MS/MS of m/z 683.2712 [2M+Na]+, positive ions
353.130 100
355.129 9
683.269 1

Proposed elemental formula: C18H22N2O2S
PRECURSOR_FORMULA: C36H44N4NaO4S2+
MS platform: Bruker timsTOF Pro 2
Collision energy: 20/40/60 eV combined
Collision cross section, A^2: 258.7
